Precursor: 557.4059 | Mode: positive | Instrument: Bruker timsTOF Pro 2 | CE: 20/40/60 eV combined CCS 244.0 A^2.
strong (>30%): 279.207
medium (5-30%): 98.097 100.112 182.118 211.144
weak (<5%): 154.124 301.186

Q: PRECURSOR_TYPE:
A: [2M+H]+
Q: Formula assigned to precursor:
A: C32H53N4O4+
Q: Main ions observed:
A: 279.207 C16H27N2O2+, 211.144 C11H19N2O2+, 182.118 C10H16NO2+, 100.112 C6H14N+, 98.097 C6H12N+
Q: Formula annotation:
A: C16H26N2O2
Q: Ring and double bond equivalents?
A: 5
Q: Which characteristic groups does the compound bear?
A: amide, lactam
Q: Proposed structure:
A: C=C(C)CN(CC)C(=O)C1CC(=O)N(C2CCCC2)C1
Q: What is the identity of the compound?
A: 1-cyclopentyl-N-ethyl-N-(2-methylprop-2-en-1-yl)-5-oxopyrrolidine-3-carboxamide
